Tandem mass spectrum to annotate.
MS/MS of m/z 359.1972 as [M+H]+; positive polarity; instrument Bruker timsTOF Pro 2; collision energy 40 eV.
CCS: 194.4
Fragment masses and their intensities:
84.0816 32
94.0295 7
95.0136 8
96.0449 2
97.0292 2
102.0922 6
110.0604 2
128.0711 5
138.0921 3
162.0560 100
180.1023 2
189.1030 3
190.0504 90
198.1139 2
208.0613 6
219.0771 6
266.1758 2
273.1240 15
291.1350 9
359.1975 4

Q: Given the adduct [M+H]+, what is the neutral mass? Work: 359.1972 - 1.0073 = 358.1899 Da.
Tolerance 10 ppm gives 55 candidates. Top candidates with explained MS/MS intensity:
C13H26N8O2S -0.1 ppm, 100%
C20H26N2O4 +1.9 ppm, 100%
C14H27N6O3P +4.7 ppm, 66%
C11H25F3N8S +6.8 ppm, 85%
Equal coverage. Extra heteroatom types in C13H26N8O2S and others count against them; C20H26N2O4 stands (+1.9 ppm, RDBE 9).
Here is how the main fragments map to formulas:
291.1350 C15H19N2O4+, loss of C5H8
273.1240 C15H17N2O3+, loss of C5H10O
219.0771 C11H11N2O3+, loss of C9H16O
190.0504 C10H8NO3+, loss of C10H19NO
162.0560 C9H8NO2+, loss of C11H19NO2
128.0711 C6H10NO2+, loss of C14H17NO2
102.0922 C5H12NO+, loss of C15H15NO3
94.0295 C5H4NO+, loss of C15H23NO3
84.0816 C5H10N+, loss of C15H17NO4; tetrahydropyridinium (piperidine type)
What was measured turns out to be Cc1oc(-c2ccco2)nc1CC(=O)N1CCC(OC2CCCC2)CC1, i.e. C20H26N2O4.
Remember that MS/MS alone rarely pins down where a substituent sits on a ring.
